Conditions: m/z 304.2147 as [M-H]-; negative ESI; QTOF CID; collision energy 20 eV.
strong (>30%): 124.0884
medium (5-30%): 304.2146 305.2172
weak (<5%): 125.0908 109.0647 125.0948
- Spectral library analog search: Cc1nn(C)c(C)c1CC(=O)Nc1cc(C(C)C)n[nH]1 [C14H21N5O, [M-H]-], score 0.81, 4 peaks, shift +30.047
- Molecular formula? C16H27N5O
- Substructures: tertiary amine; urea; piperidine; pyrazole
- Write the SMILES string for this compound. CCc1cc(NC(=O)NC2CCN(CC3CC3)CC2)n(C)n1
